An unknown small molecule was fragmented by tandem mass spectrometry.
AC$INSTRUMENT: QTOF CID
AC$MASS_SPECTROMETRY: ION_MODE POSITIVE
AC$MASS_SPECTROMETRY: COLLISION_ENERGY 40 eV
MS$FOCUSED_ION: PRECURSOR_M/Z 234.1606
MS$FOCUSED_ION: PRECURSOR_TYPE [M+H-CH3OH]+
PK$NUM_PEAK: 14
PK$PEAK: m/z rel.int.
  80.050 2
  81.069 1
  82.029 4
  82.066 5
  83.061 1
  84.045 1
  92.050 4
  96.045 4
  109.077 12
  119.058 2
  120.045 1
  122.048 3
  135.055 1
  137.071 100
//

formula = C14H23N3O2
smiles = c1c(C(=O)N2CCC(C)(OC)CC2)c(CC)nn1C
name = 1-(3-ethyl-1-methyl-1H-pyrazole-4-carbonyl)-4-methoxy-4-methylpiperidine
